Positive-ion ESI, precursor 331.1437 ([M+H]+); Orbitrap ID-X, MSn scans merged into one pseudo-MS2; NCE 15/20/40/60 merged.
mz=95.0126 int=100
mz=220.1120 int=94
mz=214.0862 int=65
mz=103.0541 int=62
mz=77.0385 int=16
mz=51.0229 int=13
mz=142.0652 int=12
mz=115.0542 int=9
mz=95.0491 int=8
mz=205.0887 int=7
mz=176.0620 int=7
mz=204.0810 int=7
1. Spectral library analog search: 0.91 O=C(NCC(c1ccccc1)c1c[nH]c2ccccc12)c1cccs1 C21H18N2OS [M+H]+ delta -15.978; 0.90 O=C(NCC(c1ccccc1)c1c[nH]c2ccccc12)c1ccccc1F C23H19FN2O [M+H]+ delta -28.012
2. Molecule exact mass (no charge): 330.1368
3. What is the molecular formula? C21H18N2O2
4. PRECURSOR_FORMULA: C21H19N2O2+
5. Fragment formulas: 220.1120 C16H14N+; 214.0862 C13H12NO2+; 95.0126 C5H3O2+
6. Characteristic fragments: 77.0385 = phenyl
7. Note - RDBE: 14
8. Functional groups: amide; benzene ring; indole; furan
9. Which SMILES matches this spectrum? O=C(NCC(c1ccccc1)c1c[nH]c2ccccc12)c1ccco1
